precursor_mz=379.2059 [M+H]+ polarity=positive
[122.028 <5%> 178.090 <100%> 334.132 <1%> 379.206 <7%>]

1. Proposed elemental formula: C20H30N2O3S
2. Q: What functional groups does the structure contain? sulfone; urea; benzene ring
3. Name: 7,7-dimethyl-1,1-dioxo-N-[(2-phenylcyclopentyl)methyl]-1lambda6,4-thiazepane-4-carboxamide
4. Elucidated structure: CC1(C)CCN(C(=O)NCC2CCCC2c2ccccc2)CCS1(=O)=O
5. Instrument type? Bruker timsTOF Pro 2
6. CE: 20 eV
7. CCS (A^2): 187.4
